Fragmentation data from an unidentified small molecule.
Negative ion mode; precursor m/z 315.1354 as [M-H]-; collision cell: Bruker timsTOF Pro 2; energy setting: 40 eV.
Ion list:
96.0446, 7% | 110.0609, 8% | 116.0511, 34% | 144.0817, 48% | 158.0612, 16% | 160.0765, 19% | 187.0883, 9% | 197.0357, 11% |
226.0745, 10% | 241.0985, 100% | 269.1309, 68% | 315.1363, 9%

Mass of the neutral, [M-H]- basis: 315.1354 + 1.0073 = 316.1427 Da
Formula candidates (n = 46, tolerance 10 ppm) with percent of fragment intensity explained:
C10H20N8O2S -1.0 ppm, 100%
C17H20N2O4 +1.2 ppm, 100%
C11H21N6O3P +4.4 ppm, 97%
C10H17FN8O3 +6.0 ppm, 100%
C15H17FN6O -6.7 ppm, 100%
Fragment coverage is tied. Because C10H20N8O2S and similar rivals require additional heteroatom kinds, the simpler C17H20N2O4 is chosen (+1.2 ppm; RDBE 9).
The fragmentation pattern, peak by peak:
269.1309 C16H17N2O2-, loss of formic acid (or H2O + CO) (CH2O2)
241.0985 C14H13N2O2-, loss of C3H6O2
226.0745 C13H10N2O2-, loss of C4H9O2
197.0357 C11H5N2O2-, loss of C6H14O2
187.0883 C11H11N2O-, loss of C6H8O3
160.0765 C10H10NO-, loss of C7H9NO3
158.0612 C10H8NO-, loss of C7H11NO3
144.0817 C10H10N-, loss of C7H9NO4
116.0511 C8H6N-, loss of C9H13NO4
Spectrum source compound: CCn1cc(C(=O)N2CCCC(O)(C(=O)O)C2)c2ccccc21, C17H20N2O4.
